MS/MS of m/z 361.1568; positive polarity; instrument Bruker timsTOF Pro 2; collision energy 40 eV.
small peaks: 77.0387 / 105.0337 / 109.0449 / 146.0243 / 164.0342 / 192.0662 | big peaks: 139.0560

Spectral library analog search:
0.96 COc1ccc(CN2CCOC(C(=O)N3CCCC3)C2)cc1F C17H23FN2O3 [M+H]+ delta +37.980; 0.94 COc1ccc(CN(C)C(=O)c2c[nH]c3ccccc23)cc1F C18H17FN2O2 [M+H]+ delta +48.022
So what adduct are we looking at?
[M+H]+
Suggest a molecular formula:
C19H21FN2O4
Hallmark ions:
105.0337 = benzoyl; 77.0387 = phenyl
Tentative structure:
CCOC(=O)Nc1cccc(C(=O)N(C)Cc2ccc(OC)c(F)c2)c1
Compound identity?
ethyl N-(3-{[(3-fluoro-4-methoxyphenyl)methyl](methyl)carbamoyl}phenyl)carbamate
